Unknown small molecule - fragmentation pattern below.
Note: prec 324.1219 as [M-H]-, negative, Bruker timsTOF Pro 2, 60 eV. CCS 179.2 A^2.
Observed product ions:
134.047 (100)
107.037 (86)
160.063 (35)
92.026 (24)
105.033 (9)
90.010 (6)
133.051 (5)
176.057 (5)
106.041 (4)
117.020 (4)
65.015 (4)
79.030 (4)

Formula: C15H15N7O2
Smiles: N#CCCn1ncc2c(NCCNC(=O)c3ccco3)ncnc21
